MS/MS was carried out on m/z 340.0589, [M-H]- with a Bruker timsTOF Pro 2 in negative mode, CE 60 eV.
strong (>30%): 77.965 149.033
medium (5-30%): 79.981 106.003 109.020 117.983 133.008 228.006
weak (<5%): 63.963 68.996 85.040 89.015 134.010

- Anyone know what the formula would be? C11H14F3N3O4S
- Assigned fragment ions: 228.006 C5H5F3N3O2S-, 149.033 C5H4F3N2-, 77.965 NO2S-
- Known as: rac-(1R,3S)-3-[1-methyl-3-(trifluoromethyl)-1H-pyrazole-4-sulfonamido]cyclopentane-1-carboxylic acid
- Resolved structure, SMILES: Cn1cc(S(=O)(=O)NC2CCC(C(=O)O)C2)c(C(F)(F)F)n1
